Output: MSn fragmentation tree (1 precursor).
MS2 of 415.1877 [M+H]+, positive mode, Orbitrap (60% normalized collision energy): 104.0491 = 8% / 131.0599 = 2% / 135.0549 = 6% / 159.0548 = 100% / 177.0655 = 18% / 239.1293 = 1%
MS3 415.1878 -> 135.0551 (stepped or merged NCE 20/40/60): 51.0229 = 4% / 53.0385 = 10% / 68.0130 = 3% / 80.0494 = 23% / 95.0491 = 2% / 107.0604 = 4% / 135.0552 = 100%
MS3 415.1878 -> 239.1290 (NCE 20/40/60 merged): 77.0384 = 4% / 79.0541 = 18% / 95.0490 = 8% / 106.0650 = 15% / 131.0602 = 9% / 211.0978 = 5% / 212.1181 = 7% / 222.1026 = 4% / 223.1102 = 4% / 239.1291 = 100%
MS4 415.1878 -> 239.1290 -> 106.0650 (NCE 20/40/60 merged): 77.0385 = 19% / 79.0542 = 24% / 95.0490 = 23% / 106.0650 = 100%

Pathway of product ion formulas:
C23H23N6O2+ -(C16H16N4O)-> C7H7N2O+
C23H23N6O2+ -(C9H8N2O2)-> C14H15N4+ -(C7H7N3)-> C7H8N+
Which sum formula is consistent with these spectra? C23H22N6O2. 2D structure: Cc1cc(NC(=O)c2nn(C)c3ccccc23)ccc1NC(=O)c1cnn2c1CCC2.
